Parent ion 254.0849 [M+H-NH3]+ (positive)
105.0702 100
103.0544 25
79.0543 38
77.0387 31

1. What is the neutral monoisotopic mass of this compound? 270.1038
2. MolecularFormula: C12H18N2O3S
3. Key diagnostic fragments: 77.0387 = phenyl
4. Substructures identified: amide; sulfonamide; benzene ring
5. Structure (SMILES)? Cc1ccc(C)c(S(=O)(=O)NCCCC(N)=O)c1
6. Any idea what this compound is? 4-(2,5-dimethylbenzenesulfonamido)butanamide
7. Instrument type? Bruker timsTOF Pro 2
8. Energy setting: 40 eV
9. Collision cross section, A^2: 148.7
